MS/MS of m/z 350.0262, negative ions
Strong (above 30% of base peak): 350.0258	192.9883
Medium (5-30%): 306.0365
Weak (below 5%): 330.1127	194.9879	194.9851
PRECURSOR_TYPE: [M-H]-. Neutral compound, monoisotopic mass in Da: 351.0332. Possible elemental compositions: C16H14ClNO4S (+0.8 ppm), C13H9N3O9 (-1.1 ppm), C13H15ClFNO5S (-2.5 ppm), C8H18ClN3O6S2 (+2.6 ppm), C20H6ClN5 (+6.6 ppm); 117 CHNOPSFCl formulas within 10 ppm. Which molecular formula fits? C16H14ClNO4S. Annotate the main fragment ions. 306.0365 C15H13ClNO2S-; 192.9883 C10H6ClS-. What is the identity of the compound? 4-[5-(3-chlorophenyl)thiophene-2-carbonyl]morpholine-2-carboxylic acid. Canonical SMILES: O=C(O)C1CN(C(=O)c2ccc(-c3cccc(Cl)c3)s2)CCO1. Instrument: Bruker timsTOF Pro 2. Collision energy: stepped 20/40/60 eV. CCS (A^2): 186.3.
